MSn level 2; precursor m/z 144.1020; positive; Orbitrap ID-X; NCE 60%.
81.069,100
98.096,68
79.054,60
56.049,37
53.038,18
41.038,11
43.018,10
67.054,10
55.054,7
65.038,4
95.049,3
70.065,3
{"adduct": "[M+H]+", "candidate_formulas": "C7H13NO2 (+0.7 ppm)", "formula": "C7H13NO2", "fragments": "98.096 C6H12N+; 81.069 C6H9+; 79.054 C6H7+; 67.054 C5H7+; 56.049 C3H6N+; 53.038 C4H5+; 43.018 C2H3O+; 41.038 C3H5+", "smiles": "NC1(C(=O)O)CCCCC1"}
